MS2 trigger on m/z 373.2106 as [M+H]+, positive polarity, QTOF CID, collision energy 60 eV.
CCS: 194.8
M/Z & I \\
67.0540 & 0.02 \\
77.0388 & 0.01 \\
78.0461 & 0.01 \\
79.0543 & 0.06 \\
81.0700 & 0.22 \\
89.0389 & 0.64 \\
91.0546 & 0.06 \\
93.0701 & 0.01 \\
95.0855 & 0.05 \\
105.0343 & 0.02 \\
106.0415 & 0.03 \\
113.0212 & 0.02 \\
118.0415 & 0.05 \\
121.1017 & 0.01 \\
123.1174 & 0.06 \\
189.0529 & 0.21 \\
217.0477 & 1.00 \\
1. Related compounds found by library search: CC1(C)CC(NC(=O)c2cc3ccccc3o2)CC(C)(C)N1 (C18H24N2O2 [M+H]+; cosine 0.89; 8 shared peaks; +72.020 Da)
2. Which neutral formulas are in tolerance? C22H29FN2S (-0.6 ppm), C15H33ClN2O6 (+1.6 ppm), C19H27F3N2O2 (+2.3 ppm), C18H29FN2O5 (-7.3 ppm); 57 CHNOPSFCl formulas within 10 ppm
3. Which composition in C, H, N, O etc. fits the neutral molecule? C19H27F3N2O2
4. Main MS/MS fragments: 217.0477 C10H8F3O2+, 189.0529 C9H8F3O+, 123.1174 C9H15+, 118.0415 C8H6O+, 91.0546 C7H7+, 89.0389 C7H5+, 81.0700 C6H9+, 79.0543 C6H7+
5. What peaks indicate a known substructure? 91.0546 = benzyl/tropylium
6. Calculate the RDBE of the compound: 6
7. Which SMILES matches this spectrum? FC(F)(F)COCc1ccc(C(=O)NC2CC(C)(C)NC(C)(C)C2)cc1
